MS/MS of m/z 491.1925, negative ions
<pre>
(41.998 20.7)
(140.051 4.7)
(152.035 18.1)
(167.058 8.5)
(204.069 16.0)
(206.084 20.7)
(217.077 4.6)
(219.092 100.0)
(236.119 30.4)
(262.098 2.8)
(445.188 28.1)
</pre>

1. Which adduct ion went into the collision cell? [M+HCOO]-
2. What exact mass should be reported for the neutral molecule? 446.1954
3. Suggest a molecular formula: C25H26N4O4
4. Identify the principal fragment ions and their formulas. 445.188 C25H25N4O4-, 236.119 C15H14N3-, 219.092 C15H11N2-
5. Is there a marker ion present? 41.998 = cyanate
6. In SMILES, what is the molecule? COc1cc(NC(=O)NCC(c2cccnc2)c2c[nH]c3ccccc23)cc(OC)c1OC
7. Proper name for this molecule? 1-[2-(1H-INDOL-3-YL)-2-(PYRIDIN-3-YL)ETHYL]-3-(3,4,5-TRIMETHOXYPHENYL)UREA
8. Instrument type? Orbitrap ID-X, MSn scans merged into one pseudo-MS2
9. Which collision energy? NCE 15/20/40/60 merged
